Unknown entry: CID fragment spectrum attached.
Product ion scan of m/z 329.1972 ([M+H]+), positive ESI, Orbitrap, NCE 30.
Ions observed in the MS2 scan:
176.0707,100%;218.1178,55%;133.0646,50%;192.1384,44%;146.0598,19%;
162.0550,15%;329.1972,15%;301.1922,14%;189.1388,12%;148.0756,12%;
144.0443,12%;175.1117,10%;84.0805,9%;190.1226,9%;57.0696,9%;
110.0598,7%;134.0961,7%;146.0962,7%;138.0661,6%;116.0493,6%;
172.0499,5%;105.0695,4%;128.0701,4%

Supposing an [M+H]+ ion, M works out to 329.1972 - 1.0073 = 328.1899 Da.
With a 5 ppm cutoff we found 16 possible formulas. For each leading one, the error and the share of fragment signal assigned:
C18H24N4O2 0.0 ppm, 97%
C9H26FN8O2P -0.3 ppm, 72%
C10H26ClFN8O -0.9 ppm, 67%
C15H25FN4O3 -3.5 ppm, 62%
Result: C18H24N4O2 explains the most MS/MS signal at 0.0 ppm, RDBE 9.
Observed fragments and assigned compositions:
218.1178 C13H16NO2+, loss of C5H9N3
192.1384 C12H18NO+, loss of C6H7N3O
176.0707 C10H10NO2+, loss of C8H15N3
148.0756 C9H10NO+, loss of C9H15N3O
146.0598 C9H8NO+, loss of C9H17N3O
144.0443 C9H6NO+, loss of C9H19N3O
133.0646 C9H9O+, loss of C9H16N4O
Parts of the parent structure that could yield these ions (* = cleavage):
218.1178 *C(=O)N1CCc2cc(OCCC)ccc2C1
192.1384 *N1CCc2cc(OCCC)ccc2C1
176.0707 *Oc1ccc2c(c1)CCN(C(*)=O)C2
148.0756 *Oc1ccc2c(c1)CCN(*)C2
Answer: C18H24N4O2, CCCOc1ccc2c(c1)CCN(C(=O)Cc1cn(CC)nn1)C2
